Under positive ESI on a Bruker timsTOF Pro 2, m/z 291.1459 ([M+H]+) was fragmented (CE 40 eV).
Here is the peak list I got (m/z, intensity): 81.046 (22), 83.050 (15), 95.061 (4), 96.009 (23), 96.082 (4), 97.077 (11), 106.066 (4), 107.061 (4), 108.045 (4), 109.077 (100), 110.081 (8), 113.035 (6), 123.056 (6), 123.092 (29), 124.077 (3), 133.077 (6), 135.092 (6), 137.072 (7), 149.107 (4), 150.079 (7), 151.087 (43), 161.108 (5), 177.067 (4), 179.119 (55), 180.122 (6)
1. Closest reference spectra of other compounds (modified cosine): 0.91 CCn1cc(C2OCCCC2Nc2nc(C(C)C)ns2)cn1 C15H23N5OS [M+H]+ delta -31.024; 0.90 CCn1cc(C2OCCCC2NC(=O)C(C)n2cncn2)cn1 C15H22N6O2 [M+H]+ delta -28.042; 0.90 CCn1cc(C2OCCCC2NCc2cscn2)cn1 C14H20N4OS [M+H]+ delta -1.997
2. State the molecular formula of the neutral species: C14H18N4O3
3. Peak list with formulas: 179.119 C10H15N2O+, 151.087 C8H11N2O+, 123.092 C7H11N2+, 109.077 C6H9N2+, 96.009 C4H2NO2+
4. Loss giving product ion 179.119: C4H4N2O2
5. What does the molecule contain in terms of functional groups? amide, pyrazole
6. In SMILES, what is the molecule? CCn1cc(C2OCCCC2NC(=O)c2ccon2)cn1
7. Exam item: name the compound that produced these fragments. N-[(2R,3S)-2-(1-ethyl-1H-pyrazol-4-yl)oxan-3-yl]-1,2-oxazole-3-carboxamide
